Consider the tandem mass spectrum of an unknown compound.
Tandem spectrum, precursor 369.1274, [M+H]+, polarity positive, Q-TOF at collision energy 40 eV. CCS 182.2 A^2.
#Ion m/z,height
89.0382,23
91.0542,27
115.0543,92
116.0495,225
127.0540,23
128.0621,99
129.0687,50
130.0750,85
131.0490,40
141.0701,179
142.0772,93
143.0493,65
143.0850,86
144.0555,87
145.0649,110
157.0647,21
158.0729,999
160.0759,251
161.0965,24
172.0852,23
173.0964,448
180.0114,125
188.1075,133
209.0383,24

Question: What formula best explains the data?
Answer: C20H20N2O3S
Question: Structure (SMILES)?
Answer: COc1ccc2c(c1)C1(CC1)CN(S(=O)(=O)c1cccc(C)c1C#N)C2
